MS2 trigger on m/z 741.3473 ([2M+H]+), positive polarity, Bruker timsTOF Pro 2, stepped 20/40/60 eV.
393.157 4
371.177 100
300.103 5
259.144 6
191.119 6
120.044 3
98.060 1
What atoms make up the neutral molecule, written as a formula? C21H23FN2O3
What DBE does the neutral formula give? 11
Structure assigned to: 4-(4-fluorophenoxy)-N-[4-(pyrrolidine-1-carbonyl)phenyl]butanamide
Canonical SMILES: O=C(CCCOc1ccc(F)cc1)Nc1ccc(C(=O)N2CCCC2)cc1
